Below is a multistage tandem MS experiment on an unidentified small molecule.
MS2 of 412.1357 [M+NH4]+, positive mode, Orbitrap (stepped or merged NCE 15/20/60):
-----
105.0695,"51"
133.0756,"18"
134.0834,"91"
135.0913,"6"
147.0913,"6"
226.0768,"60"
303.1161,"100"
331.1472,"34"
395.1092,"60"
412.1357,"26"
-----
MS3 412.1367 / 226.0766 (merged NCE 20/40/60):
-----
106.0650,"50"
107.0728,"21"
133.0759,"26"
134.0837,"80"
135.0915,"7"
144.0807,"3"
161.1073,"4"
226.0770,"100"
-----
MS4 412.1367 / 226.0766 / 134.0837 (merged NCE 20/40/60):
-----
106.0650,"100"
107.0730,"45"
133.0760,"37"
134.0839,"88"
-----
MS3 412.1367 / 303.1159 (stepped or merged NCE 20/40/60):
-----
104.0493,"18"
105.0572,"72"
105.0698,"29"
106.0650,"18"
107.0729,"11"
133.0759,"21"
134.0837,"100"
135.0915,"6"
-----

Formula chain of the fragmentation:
C18H26N3O4S2+, minus C8H12NO2S gives C10H14N2O2S+, minus C2H4O2S gives C8H10N2+
C18H26N3O4S2+, minus C2H7NO2S gives C16H19N2O2S+
formula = C18H22N2O4S2
smiles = Cc1ccc(N2CCCS2(=O)=O)cc1NS(=O)(=O)CCc1ccccc1
